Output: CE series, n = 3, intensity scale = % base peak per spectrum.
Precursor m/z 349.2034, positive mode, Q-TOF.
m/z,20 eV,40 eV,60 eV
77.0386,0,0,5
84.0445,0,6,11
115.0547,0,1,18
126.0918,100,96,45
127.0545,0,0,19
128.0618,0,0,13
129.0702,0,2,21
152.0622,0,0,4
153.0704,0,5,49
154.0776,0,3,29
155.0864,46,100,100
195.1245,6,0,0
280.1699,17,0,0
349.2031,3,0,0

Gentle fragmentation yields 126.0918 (C7H12NO+) as the main ion, while stronger fragmentation makes 155.0864 (C12H11+) the main ion.
- Anyone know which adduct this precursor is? [M+H]+
- Give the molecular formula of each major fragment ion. 280.1699 C19H22NO+, 155.0864 C12H11+, 154.0776 C12H10+, 153.0704 C12H9+, 129.0702 C10H9+, 128.0618 C10H8+, 127.0545 C10H7+, 126.0918 C7H12NO+
- Give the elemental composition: C21H24N4O
- Proposed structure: CC(c1ccc2ccccc2c1)N(C(=O)CCCn1cncn1)C1CC1
